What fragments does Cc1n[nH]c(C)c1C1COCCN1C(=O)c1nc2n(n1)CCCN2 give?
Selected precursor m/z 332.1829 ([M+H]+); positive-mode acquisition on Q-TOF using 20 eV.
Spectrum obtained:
332.184,0.12
236.115,0.37
194.104,1.00
151.062,0.05
